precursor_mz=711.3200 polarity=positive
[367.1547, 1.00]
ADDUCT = [2M+Na]+
FORMULA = C18H21FN4O2
PRECURSOR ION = C36H42F2N8NaO4+
INSTRUMENT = Bruker timsTOF Pro 2
COLLISION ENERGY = 20 eV
CCS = 261.8
